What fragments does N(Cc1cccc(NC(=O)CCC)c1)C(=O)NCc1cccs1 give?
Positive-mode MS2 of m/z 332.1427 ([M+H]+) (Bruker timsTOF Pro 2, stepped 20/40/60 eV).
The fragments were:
97.0109	40
118.0658	8
156.0809	10
161.0715	11
168.0812	24
169.0890	44
176.1077	5
184.0346	6
185.0423	11
187.0450	8
200.0531	6
202.0694	64
245.0746	18
272.1109	100
274.1095	8
315.1164	9
CCS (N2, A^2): 173.6
